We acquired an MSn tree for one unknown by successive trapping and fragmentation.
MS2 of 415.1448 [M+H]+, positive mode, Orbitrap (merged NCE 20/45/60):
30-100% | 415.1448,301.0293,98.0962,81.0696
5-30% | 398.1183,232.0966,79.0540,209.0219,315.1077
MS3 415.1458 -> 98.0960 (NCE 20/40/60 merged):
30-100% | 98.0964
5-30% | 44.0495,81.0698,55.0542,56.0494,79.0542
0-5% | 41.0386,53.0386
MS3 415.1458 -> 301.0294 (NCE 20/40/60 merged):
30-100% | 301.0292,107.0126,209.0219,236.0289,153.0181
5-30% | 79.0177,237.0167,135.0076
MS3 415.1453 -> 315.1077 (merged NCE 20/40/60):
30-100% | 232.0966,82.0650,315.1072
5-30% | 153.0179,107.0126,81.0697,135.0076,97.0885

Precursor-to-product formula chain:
C17H21F6N2O3+ -(C11H9F6NO3)-> C6H12N+
C17H21F6N2O3+ -(C6H14N2)-> C11H7F6O3+
C17H21F6N2O3+ -(C2H5F3N)-> C15H16F3NO3+
FORMULA: C17H20F6N2O3
CLASS: Benzoic acids and derivatives
SMILES: O=C(NCC1CCCCN1)c1cc(OCC(F)(F)F)ccc1OCC(F)(F)F
NAME: flecainide
